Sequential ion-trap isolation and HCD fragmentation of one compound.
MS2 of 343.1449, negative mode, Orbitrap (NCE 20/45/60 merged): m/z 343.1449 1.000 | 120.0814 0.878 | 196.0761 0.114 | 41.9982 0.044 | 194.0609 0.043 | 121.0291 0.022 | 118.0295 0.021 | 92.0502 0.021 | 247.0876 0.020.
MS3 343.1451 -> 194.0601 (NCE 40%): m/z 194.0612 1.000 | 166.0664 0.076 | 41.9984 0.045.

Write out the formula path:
C22H19N2O2- -(C9H11NO)-> C13H8NO-
{"adduct": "[M-H]-", "formula": "C22H20N2O2", "smiles": "Cc1cccc(C)c1NC(=O)c1ccccc1NC(=O)c1ccccc1"}
